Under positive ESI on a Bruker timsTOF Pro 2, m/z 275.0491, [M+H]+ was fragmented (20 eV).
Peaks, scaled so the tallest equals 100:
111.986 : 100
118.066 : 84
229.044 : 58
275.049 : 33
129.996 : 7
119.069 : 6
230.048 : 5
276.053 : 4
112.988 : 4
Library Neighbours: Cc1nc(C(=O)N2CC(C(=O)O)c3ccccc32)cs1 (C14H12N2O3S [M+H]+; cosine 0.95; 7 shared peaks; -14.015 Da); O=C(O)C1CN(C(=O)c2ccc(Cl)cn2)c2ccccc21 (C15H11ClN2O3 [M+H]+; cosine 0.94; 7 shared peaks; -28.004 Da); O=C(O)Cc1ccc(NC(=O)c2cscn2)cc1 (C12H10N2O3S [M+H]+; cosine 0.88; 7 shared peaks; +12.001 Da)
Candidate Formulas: C13H8ClFN4 (-1.2 ppm), C11H4F2N6O (+1.3 ppm), C13H10N2O3S (+2.2 ppm), C9H10N2O8 (-6.9 ppm); 45 CHNOPSFCl formulas within 10 ppm
Formula: C13H10N2O3S
Neutral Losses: CH2O2 (formic acid (or H2O + CO)) to 229.044
Rdbe: 10
Groups: carboxylic acid, amide, benzene ring, thiazole
Smiles: O=C(O)C1CN(C(=O)c2cscn2)c2ccccc21
